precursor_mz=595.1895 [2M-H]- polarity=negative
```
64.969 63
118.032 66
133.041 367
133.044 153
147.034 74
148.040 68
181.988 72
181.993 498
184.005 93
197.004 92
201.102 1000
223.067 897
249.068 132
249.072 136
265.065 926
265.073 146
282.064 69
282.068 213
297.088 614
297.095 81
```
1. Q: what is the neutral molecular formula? C13H18N2O4S
2. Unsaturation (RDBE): 6
3. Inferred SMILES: CONC(=O)c1cccc(S(=O)(=O)NC2CCCC2)c1
4. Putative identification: 3-(cyclopentylsulfamoyl)-N-methoxybenzamide
5. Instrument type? Bruker timsTOF Pro 2
6. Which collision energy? 60 eV
7. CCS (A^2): 226.6
